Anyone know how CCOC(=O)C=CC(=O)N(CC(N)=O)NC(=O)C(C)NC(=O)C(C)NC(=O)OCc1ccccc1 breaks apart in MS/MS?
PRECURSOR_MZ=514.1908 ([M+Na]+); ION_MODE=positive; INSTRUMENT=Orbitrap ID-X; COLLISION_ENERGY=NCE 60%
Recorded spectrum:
169.0763 100
170.0798 57
154.0651 36
91.0541 30 C7H7+
185.0712 30 C11H9N2O+
155.0694 22
186.0746 21
187.0870 18 C11H11N2O+
213.0667 10
188.0901 10
197.0711 9
214.0693 7
186.0372 7
115.0540 6
198.0753 6
156.0764 5 C6H10N3O2+
